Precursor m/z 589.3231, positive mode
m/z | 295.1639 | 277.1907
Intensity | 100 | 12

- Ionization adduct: [2M+H]+
- Top-ranked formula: C15H22N2O4
- Instrument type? Bruker timsTOF Pro 2
- Which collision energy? 20 eV
- Collision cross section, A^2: 226.4
